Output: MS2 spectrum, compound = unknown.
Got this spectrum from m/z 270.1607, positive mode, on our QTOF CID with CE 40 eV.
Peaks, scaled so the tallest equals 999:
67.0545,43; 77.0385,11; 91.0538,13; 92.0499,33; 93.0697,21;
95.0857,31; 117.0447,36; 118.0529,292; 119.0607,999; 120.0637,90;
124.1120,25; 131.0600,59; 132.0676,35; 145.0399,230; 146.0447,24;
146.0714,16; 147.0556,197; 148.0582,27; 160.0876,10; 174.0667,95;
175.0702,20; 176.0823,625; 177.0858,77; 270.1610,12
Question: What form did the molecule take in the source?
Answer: [M+H]+
Question: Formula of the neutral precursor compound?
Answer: C16H19N3O
Question: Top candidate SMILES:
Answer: CN(C(=O)c1c[nH]c2ncccc12)C(C1CC1)C1CC1
